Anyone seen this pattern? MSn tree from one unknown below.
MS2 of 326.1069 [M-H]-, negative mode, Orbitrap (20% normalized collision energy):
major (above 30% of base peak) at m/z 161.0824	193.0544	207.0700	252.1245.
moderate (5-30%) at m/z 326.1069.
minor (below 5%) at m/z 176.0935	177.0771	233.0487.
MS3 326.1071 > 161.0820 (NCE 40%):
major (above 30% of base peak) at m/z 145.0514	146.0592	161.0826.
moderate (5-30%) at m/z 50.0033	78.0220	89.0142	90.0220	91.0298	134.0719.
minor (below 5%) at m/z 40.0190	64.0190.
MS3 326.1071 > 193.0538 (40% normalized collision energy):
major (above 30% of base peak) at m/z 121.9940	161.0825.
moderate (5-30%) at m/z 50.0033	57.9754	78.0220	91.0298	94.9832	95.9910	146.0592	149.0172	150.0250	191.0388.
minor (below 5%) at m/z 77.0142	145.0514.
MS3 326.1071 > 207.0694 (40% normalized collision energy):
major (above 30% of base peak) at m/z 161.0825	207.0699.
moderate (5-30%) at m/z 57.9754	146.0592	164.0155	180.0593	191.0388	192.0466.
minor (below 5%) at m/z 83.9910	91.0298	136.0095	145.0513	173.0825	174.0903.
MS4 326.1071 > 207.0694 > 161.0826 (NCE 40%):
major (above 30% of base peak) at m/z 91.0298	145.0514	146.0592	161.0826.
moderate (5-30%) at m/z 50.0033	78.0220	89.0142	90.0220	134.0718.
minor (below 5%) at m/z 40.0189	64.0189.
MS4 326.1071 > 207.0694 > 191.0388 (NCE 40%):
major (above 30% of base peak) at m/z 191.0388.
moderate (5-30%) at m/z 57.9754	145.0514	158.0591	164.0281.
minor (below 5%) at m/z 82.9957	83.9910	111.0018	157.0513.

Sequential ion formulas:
C16H16N5OS- -(C8H7NOS)-> C8H9N4-
What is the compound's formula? C16H17N5OS
Canonical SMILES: CC(C)c1nnc2ccc(SCC(=O)Nc3ccccc3)nn12
